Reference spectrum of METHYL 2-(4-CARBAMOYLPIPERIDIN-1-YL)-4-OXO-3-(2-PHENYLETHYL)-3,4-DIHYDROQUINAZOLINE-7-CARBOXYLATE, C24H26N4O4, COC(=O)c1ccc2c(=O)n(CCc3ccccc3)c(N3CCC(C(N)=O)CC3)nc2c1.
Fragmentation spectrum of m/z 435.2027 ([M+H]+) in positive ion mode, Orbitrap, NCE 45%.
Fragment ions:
105.069 ... 100 C8H9+
286.119 ... 31 C15H16N3O3+
314.113 ... 29 C16H16N3O4+
331.140 ... 18 C16H19N4O4+
232.071 ... 10 C11H10N3O3+
435.202 ... 3 C24H27N4O4+
79.054 ... 3 C6H7+
103.054 ... 3 C8H7+
390.181 ... 2 C23H24N3O3+
418.175 ... 2 C24H24N3O4+
307.108 ... 2 C18H15N2O3+
